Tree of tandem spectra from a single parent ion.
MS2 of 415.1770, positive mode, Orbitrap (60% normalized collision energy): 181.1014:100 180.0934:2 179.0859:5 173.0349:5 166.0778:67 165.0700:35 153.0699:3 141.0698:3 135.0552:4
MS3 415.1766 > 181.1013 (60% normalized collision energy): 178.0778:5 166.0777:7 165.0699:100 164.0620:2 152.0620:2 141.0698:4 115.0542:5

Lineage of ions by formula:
C24H23N4O3+ -(C10H10N4O3)-> C14H13+
Ion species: [M+H]+. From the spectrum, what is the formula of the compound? C24H22N4O3. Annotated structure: Cc1ccc(-c2cccc(CNC(=O)Nc3cccc(N4C(=O)CNC4=O)c3)c2)cc1. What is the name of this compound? 1-[3-(2,5-dioxoimidazolidin-1-yl)phenyl]-3-({4'-methyl-[1,1'-biphenyl]-3-yl}methyl)urea.
